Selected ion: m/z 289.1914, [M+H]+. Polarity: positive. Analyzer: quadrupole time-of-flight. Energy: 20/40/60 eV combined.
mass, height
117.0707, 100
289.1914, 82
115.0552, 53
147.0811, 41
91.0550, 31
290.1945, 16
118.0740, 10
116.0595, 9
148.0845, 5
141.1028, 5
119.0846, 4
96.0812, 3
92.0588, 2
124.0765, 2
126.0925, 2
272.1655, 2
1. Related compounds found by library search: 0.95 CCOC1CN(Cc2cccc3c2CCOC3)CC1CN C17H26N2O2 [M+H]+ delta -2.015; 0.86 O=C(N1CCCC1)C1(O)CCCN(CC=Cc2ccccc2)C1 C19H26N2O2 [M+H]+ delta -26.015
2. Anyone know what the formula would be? C17H24N2O2
3. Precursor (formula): C17H25N2O2+
4. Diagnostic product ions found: 91.0550 = benzyl/tropylium
5. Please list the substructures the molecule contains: amide; tertiary amine; benzene ring; piperidine
6. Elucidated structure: NC(=O)CC1CCCN(Cc2cccc3c2CCOC3)C1
